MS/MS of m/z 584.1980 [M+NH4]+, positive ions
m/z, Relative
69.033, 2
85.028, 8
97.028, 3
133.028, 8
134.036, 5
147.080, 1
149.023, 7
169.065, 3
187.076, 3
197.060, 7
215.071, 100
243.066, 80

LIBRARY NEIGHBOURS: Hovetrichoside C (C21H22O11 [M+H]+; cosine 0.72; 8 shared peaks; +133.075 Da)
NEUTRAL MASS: 566.1636
CANDIDATE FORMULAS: C25H29Cl2F5N4O (+0.6 ppm), C21H34Cl2F6O6 (+0.9 ppm), C26H30O14 (+1.1 ppm); 364 CHNOPSFCl formulas within 5 ppm
FORMULA: C26H30O14
PRECURSOR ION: C26H34NO14+
FRAGMENTS: 243.066 C14H11O4+; 215.071 C13H11O3+; 149.023 C8H5O3+; 133.028 C8H5O2+; 85.028 C4H5O2+
NP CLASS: Shikimates and Phenylpropanoids; Isoflavonoids
SMILES: OCC1OC(Oc2cc(O)cc(-c3cc4ccc(OC5OC(CO)C(O)C(O)C5O)cc4o3)c2)C(O)C(O)C1O
NAME: Mulberroside F
REPORTED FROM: Morus alba
INSTRUMENT: Orbitrap ID-X
COLLISION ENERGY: NCE 60%
